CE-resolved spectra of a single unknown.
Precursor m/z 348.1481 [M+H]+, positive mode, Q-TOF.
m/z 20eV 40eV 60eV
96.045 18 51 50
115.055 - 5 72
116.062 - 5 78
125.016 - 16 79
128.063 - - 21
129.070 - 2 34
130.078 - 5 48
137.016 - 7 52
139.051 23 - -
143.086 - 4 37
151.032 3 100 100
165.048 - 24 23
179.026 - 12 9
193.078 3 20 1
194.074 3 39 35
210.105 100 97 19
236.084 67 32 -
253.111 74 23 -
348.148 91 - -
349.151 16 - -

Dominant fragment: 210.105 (C12H17ClN+) at low energy, 151.032 (C9H8Cl+) at high energy.
{"formula": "C18H22ClN3O2", "smiles": "Cc1ocnc1CNC(=O)N1CCC(C)(c2ccc(Cl)cc2)CC1"}
